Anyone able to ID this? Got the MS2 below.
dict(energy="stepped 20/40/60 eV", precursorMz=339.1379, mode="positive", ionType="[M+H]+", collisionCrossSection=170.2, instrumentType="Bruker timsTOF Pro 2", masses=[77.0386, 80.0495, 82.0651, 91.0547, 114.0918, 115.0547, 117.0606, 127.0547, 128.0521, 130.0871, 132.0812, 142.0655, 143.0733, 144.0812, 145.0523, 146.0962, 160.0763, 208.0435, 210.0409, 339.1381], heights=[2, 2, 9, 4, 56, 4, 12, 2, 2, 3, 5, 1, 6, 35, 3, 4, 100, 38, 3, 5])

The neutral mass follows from [M+H]+ as 339.1379 - 1.0073 = 338.1306 Da.
For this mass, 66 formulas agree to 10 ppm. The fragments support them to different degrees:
C15H20FN4O2P -0.5 ppm, 95%
C14H16F2N6O2 +1.0 ppm, 95%
C16H22N2O4S +1.8 ppm, 98%
C17H15FN6O +4.4 ppm, 94%
C14H19FN6OS -5.6 ppm, 84%
Fragment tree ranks C16H22N2O4S first (+1.8 ppm, RDBE 7).
Peak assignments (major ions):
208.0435 C10H10NO2S+, loss of C6H13NO2
146.0962 C10H12N+, loss of C6H11NO4S
144.0812 C10H10N+, loss of C6H13NO4S
143.0733 C10H9N+, loss of C6H14NO4S
132.0812 C9H10N+, loss of C7H13NO4S
130.0871 C6H12NO2+, loss of C10H11NO2S
115.0547 C9H7+, loss of C7H16N2O4S
114.0918 C6H12NO+, loss of C10H11NO3S
82.0651 C5H8N+, loss of C11H15NO4S
Fragment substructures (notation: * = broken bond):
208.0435 *S(=O)(=O)c1c(C)n(C)c2ccccc12
146.0962 *c1c(C)n(C)c2ccccc12
144.0812 *c1c(C)n(C)c2ccccc12
143.0733 *c1c(C)n(C)c2ccccc12
Note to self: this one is COC1CC(CO)N(S(=O)(=O)c2c(C)n(C)c3ccccc23)C1, C16H22N2O4S.
